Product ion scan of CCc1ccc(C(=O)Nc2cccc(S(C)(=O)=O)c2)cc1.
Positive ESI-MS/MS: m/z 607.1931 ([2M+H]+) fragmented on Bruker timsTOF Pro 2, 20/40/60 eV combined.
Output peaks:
# low [<5%]
198.0214 [C8H8NO3S+] 133.0700 105.0714 [C8H9+]
# mid [5-30%]
133.0652 [C9H9O+]
# high [>30%]
304.1004 [C16H18NO3S+]
CCS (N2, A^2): 237.1
